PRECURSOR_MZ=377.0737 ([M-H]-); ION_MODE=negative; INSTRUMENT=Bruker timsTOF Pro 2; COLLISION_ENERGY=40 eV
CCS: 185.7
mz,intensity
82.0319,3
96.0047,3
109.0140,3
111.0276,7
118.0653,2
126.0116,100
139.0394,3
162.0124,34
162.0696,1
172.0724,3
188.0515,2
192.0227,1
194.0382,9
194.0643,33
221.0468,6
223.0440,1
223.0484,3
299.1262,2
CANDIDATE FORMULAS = C18H19ClN2O3S (+1.3 ppm), C14H23ClF3O2PS (+3.4 ppm), C10H16Cl2N10O2 (-6.6 ppm), C12H24ClO9P (-9.7 ppm); 167 CHNOPSFCl formulas within 10 ppm
FORMULA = C18H19ClN2O3S
RDBE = 10
SMILES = N(C)(Cc1cc(C(=O)O)sc1C)C1CCN(c2ccccc2Cl)C1=O
NAME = 4-({[1-(2-chlorophenyl)-2-oxopyrrolidin-3-yl](methyl)amino}methyl)-5-methylthiophene-2-carboxylic acid
